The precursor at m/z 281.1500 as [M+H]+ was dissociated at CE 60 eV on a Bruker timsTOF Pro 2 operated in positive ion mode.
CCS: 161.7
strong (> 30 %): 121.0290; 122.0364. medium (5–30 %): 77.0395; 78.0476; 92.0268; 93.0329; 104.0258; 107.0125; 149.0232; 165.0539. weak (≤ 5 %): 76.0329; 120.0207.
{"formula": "C14H20N2O4", "smiles": "COc1cccc(C(=O)N2CCOC(CN)C2)c1OC"}
